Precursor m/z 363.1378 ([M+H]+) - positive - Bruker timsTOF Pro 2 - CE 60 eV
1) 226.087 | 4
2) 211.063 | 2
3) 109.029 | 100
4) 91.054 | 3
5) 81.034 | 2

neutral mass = 362.1300
candidate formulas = C18H22N2O4S (+1.4 ppm), C15H20F6O3 (-3.1 ppm), C14H22N2O9 (-5.5 ppm); 103 CHNOPSFCl formulas within 10 ppm
formula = C18H22N2O4S
rdbe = 9
smiles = c1cc(C)c(C(=O)N2CCc3cc(S(=O)(=O)N(CC)CC)ccc32)o1
